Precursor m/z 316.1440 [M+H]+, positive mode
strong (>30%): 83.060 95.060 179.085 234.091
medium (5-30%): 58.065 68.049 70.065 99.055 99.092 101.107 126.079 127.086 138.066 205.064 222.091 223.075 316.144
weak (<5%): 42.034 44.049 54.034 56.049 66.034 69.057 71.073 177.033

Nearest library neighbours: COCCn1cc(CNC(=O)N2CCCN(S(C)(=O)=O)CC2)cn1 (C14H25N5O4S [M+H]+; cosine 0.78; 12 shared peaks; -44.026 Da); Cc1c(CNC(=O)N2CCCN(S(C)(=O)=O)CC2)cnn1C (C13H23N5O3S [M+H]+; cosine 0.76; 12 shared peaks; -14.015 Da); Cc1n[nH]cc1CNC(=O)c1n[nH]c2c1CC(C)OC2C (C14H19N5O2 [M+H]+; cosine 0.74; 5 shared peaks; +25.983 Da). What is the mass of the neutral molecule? 315.1365. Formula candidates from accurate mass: C10H15F2N9O (-0.1 ppm), C12H21N5O3S (+0.7 ppm), C11H23ClFN3O4 (+1.9 ppm); 17 CHNOPSFCl formulas within 5 ppm. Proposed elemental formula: C12H21N5O3S. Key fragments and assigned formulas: 179.085 C6H15N2O2S+; 95.060 C5H7N2+; 83.060 C4H7N2+. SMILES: Cc1[nH]ncc1CNC(=O)N1CCCN(S(C)(=O)=O)CC1. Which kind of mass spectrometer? Orbitrap ID-X, MSn scans merged into one pseudo-MS2. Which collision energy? NCE 15/20/40/60 merged.
